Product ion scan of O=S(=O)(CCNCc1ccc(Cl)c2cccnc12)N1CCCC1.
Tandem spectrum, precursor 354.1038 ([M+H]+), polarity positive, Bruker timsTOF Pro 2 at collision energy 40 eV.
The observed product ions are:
# BIG PEAKS [above 30% of base peak]
176.0268 [C10H7ClN+]
# MID-SIZE PEAKS [5-30%]
141.0584 [C10H7N+]
# SMALL PEAKS [below 5%]
205.0535 [C11H10ClN2+]
